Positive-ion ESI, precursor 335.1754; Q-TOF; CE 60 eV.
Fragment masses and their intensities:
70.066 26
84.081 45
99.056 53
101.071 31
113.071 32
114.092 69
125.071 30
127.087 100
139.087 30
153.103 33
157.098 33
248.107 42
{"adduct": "[M+H]+", "neutral_mass": "334.1675", "precursor_ion": "C13H27N4O4S+", "fragments": "248.107 C9H18N3O3S+; 157.098 C7H13N2O2+; 153.103 C8H13N2O+; 127.087 C6H11N2O+; 114.092 C6H12NO+; 113.071 C5H9N2O+; 99.056 C4H7N2O+; 84.081 C5H10N+", "neutral_losses": "C4H9NO (morpholine) to 248.107", "diagnostic_ions": "84.081 = tetrahydropyridinium (piperidine type)", "formula": "C13H26N4O4S", "rdbe": "3", "groups": "tertiary amine; sulfonamide; urea; piperidine; morpholine", "smiles": "CS(=O)(=O)NC1CCCN(C(=O)NCCN2CCOCC2)C1"}
